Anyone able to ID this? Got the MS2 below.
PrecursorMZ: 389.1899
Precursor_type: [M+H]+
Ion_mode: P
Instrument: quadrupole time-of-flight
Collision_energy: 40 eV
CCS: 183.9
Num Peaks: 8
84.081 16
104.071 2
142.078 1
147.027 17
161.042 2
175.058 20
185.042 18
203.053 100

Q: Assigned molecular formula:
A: C21H28N2O3S
Q: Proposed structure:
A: CCN(CC(=O)O)C1CCN(C(=O)CCCc2csc3ccccc23)CC1
